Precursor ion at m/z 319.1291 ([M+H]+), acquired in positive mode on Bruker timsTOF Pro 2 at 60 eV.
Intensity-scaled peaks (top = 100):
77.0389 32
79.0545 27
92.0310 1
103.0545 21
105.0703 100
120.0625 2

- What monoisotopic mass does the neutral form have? 318.1214
- The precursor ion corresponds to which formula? C14H21F2N2O2S+
- Fragment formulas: 105.0703 C8H9+; 103.0545 C8H7+; 79.0545 C6H7+; 77.0389 C6H5+
- Loss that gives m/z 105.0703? C6H12F2N2O2S
- From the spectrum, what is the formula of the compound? C14H20F2N2O2S
- Total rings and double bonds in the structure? 5
- Functional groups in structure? tertiary amine, sulfonamide, benzene ring, piperazine
- Chemical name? 1-(2,2-difluoroethyl)-4-[(2-methylphenyl)methanesulfonyl]piperazine
- Putative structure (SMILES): Cc1ccccc1CS(=O)(=O)N1CCN(CC(F)F)CC1
